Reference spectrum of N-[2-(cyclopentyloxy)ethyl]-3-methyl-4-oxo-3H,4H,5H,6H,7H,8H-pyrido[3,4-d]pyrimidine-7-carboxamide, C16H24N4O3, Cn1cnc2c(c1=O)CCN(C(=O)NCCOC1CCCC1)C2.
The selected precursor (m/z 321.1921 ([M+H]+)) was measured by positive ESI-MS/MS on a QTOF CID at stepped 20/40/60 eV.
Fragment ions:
(235.120, 100) (192.077, 77) (253.130, 68) (149.072, 53) (92.050, 34) (236.113, 27) (321.193, 20) (210.088, 16) (166.098, 16) (80.050, 11) (108.045, 11) (65.039, 10)
